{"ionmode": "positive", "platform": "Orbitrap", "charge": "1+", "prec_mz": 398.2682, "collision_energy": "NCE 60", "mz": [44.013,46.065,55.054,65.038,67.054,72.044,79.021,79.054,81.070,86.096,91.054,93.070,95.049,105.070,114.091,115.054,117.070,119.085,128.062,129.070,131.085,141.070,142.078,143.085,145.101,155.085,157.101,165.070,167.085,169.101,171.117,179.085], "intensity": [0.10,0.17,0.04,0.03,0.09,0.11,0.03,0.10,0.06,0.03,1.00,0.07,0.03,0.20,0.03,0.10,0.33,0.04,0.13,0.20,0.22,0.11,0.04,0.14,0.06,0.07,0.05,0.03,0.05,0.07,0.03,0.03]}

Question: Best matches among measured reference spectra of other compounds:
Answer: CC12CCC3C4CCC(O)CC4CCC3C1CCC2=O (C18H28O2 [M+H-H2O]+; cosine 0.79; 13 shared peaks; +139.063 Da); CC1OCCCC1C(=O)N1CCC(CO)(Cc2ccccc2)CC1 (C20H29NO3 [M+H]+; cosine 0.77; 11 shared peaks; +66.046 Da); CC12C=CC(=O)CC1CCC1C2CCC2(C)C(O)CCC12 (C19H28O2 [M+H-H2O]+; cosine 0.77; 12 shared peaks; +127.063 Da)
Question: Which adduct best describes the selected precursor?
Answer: [M+H-H2O]+
Question: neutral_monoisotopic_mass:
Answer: 415.2723
Question: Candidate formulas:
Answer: C25H37NO4 (-1.9 ppm), C16H39FN5O4P (-2.1 ppm), C16H36F3N7S (+2.4 ppm); 18 CHNOPSFCl formulas within 5 ppm
Question: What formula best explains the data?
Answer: C25H37NO4
Question: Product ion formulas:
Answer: 131.085 C10H11+, 117.070 C9H9+, 91.054 C7H7+
Question: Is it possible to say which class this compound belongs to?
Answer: Fatty Acyls / Eicosanoids
Question: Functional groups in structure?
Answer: amide; alcohol; benzene ring
Question: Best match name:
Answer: Bimatoprost
Question: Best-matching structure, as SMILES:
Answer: CCNC(=O)CCCC=CCC1C(O)CC(O)C1C=CC(O)CCc1ccccc1
